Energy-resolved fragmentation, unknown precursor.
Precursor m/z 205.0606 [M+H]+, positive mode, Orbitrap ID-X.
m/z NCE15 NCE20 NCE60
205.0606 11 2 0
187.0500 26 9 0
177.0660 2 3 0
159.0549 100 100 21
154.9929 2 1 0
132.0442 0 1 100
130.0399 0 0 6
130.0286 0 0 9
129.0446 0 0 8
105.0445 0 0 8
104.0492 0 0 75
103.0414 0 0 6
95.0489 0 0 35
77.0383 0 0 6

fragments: 187.0500 C10H7N2O2+, 159.0549 C9H7N2O+
formula: C10H8N2O3
smiles: O=C(O)Cn1ncc2ccccc2c1=O
